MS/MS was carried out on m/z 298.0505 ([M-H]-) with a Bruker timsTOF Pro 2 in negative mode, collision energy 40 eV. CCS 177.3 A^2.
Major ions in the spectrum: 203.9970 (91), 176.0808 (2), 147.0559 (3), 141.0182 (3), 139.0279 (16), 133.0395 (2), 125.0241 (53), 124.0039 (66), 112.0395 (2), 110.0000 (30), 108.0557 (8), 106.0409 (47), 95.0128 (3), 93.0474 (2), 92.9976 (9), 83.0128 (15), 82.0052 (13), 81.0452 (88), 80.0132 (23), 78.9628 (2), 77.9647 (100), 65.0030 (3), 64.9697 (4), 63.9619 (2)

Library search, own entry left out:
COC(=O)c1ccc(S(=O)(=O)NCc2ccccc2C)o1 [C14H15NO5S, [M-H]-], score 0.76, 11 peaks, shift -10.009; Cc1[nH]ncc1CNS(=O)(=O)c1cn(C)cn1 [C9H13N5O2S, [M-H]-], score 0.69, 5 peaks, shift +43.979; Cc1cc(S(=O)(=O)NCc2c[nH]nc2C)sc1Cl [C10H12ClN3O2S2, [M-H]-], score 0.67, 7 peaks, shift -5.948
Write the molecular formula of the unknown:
C11H13N3O5S
Key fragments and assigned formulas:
203.9970 C6H6NO5S-; 81.0452 C4H5N2-; 77.9647 NO2S-
Moieties:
ester; methoxy; sulfonamide; furan; pyrazole
Structure, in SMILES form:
COC(=O)c1ccc(S(=O)(=O)NCc2c[nH]nc2C)o1
